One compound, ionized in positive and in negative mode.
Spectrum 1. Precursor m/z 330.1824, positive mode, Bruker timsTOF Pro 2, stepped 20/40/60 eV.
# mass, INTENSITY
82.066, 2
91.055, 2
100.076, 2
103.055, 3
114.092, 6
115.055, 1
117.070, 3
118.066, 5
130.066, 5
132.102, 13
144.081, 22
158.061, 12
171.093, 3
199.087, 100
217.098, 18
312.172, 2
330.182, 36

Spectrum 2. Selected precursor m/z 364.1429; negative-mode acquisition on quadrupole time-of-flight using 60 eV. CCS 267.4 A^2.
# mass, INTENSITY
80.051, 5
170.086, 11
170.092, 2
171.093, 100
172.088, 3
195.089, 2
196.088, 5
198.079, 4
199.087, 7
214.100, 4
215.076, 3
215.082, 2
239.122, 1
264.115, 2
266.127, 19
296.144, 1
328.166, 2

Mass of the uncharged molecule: 329.1751 from 330.1824 as [M+H]+; 329.1735 from 364.1429 as [M+Cl]-.
1. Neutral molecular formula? C18H23N3O3
2. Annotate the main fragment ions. from the [M+H]+ precursor, 199.087 C12H11N2O+; 132.102 C6H14NO2+; 114.092 C6H12NO+
3. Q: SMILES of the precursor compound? COC1CC(CO)N(C(=O)c2nc(-c3cccc(C)c3)[nH]c2C)C1
4. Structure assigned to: [(2S,4R)-4-methoxy-1-[5-methyl-2-(3-methylphenyl)-1H-imidazole-4-carbonyl]pyrrolidin-2-yl]methanol
